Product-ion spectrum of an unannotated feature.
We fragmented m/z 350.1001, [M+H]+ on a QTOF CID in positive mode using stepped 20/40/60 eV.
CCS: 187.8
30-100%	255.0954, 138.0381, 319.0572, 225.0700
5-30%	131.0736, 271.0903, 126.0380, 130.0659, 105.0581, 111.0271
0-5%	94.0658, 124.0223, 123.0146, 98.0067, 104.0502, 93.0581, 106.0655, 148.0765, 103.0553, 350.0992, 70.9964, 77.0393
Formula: C16H19N3O2S2
Groups: aniline nitrogen, sulfonamide, benzene ring, thiazole
Smiles: CNS(=O)(=O)c1ccc2c(c1)CCN2Cc1cnc(C2CC2)s1
